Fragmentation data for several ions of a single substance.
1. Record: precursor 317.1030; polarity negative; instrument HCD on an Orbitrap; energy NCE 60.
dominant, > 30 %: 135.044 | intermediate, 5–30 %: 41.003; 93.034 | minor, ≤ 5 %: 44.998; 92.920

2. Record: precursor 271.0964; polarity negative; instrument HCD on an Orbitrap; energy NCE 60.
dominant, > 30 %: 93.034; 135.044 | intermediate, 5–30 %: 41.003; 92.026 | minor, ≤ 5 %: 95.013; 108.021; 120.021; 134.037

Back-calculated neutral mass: 272.1048 from 317.1030 as [M+HCOO]-; 272.1037 from 271.0964 as [M-H]-.
Determine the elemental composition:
C16H16O4
Top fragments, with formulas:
from the [M+HCOO]- precursor, 41.003 C2HO-
From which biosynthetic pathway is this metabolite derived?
Shikimates and Phenylpropanoids; Flavonoids
Proper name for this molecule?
Loureirin C
Any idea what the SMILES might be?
COc1cc(O)ccc1CCC(=O)c1ccc(O)cc1
Usual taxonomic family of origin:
Asparagaceae
